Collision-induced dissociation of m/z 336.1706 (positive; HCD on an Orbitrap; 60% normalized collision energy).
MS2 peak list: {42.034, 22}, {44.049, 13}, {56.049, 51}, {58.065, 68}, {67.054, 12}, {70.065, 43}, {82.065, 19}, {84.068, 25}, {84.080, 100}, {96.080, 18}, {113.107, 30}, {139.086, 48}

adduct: [M+H]+
neutral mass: 335.1645
fragments: 139.086 C7H11N2O+; 113.107 C6H13N2+; 84.080 C5H10N+; 84.068 C4H8N2+; 70.065 C4H8N+; 58.065 C3H8N+; 56.049 C3H6N+; 42.034 C2H4N+
formula: C17H22FN3O3
rdbe: 8
groups: lactam, methoxy, urea, benzene ring, piperazine, aryl fluoride
smiles: COc1ccc(CCNC(=O)N2CCN(C3CC3)C(=O)C2)cc1F
